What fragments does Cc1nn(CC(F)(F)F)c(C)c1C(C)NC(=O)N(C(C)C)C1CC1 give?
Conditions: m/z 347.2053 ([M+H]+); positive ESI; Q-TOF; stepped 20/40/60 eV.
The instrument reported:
Mz 70.0296 Int 0.03
Mz 84.0450 Int 0.06
Mz 100.1125 Int 0.02
Mz 109.0766 Int 0.04
Mz 122.0845 Int 0.03
Mz 124.0376 Int 0.03
Mz 126.0919 Int 0.34
Mz 135.0923 Int 0.06
Mz 159.0737 Int 0.06
Mz 165.0827 Int 0.03
Mz 169.1343 Int 0.14
Mz 179.0800 Int 0.43
Mz 185.0894 Int 0.03
Mz 205.0955 Int 0.93
Mz 248.1015 Int 1.00
Mz 347.2058 Int 0.69
Ion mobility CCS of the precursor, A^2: 179.4
